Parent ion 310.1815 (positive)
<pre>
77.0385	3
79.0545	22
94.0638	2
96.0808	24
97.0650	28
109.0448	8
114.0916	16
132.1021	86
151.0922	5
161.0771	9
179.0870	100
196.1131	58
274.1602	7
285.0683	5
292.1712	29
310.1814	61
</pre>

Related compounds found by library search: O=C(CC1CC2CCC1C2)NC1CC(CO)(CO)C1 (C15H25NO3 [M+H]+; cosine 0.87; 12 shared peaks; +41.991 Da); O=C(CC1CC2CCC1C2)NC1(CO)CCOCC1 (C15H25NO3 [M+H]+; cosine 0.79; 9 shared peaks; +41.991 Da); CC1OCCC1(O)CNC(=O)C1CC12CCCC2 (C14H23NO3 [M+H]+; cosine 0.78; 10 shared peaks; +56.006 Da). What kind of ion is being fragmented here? [M+H]+. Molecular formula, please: C17H24FNO3. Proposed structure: CC(CC(=O)NC1CC(CO)(CO)C1)Cc1cccc(F)c1. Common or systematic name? N-[3,3-bis(hydroxymethyl)cyclobutyl]-4-(3-fluorophenyl)-3-methylbutanamide. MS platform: Bruker timsTOF Pro 2. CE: 20 eV. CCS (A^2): 170.7.
